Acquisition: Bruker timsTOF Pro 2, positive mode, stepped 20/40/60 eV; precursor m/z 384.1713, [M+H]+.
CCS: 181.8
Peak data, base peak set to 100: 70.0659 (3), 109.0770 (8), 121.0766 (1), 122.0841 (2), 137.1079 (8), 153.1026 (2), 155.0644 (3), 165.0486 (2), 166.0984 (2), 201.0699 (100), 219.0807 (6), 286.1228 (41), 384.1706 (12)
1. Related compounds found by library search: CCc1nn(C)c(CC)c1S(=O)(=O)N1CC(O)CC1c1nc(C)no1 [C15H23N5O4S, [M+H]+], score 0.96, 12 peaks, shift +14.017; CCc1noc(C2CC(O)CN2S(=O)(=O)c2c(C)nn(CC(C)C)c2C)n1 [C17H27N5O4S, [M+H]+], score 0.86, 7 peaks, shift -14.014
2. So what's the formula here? C16H25N5O4S
3. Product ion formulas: 286.1228 C12H20N3O3S+, 137.1079 C8H13N2+, 109.0770 C6H9N2+
4. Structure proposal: CCc1noc(C2CC(O)CN2S(=O)(=O)c2c(CC)nn(C)c2CC)n1
